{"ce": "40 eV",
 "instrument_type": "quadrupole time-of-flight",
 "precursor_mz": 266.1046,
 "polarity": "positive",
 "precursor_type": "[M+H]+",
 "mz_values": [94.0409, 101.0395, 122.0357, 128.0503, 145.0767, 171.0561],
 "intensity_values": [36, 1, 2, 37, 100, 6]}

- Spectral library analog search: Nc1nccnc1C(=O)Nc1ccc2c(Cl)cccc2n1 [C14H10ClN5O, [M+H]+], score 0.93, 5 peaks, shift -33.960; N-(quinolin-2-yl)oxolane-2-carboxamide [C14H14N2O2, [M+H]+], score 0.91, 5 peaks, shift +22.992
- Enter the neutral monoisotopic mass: 265.0964
- Empirical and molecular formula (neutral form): C14H11N5O
- Can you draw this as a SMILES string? c1(N)nccnc1C(=O)Nc1ccc2ccccc2n1
